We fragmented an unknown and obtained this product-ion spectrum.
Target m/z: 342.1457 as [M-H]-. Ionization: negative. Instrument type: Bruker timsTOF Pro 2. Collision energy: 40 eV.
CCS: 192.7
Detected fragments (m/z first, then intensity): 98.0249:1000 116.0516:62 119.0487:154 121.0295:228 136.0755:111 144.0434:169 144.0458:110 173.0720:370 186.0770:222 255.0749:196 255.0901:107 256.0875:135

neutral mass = 343.1532
precursor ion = C18H20N3O4-
fragments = 173.0720 C10H9N2O-; 144.0458 C9H6NO-; 136.0755 C8H10NO-; 121.0295 C7H5O2-; 116.0516 C8H6N-; 98.0249 C4H4NO2-
formula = C18H21N3O4
rdbe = 10
groups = amide, lactam, methoxy, benzene ring
smiles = COCCN1CC(C(=O)NCc2coc(-c3ccccc3)n2)CC1=O
name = 1-(2-methoxyethyl)-5-oxo-N-[(2-phenyl-1,3-oxazol-4-yl)methyl]pyrrolidine-3-carboxamide
